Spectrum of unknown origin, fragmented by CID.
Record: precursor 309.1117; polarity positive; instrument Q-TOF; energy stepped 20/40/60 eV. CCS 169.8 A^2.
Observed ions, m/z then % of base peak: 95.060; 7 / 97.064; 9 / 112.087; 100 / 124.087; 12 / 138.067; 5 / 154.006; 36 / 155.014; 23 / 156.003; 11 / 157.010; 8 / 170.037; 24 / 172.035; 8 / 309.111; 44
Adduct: [M+H]+
Neutral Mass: 308.1040
Precursor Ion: C14H18ClN4O2+
Fragments: 170.037 C8H9ClNO+; 154.006 C7H5ClNO+; 138.067 C6H8N3O+; 124.087 C6H10N3+; 112.087 C5H10N3+; 95.060 C5H7N2+
Formula: C14H17ClN4O2
Rdbe: 8
Groups: amide; methoxy; aniline nitrogen; benzene ring; pyrazole; aryl chloride
Smiles: COc1c(Cl)cccc1NCC(=O)Nc1cc(C)nn1C
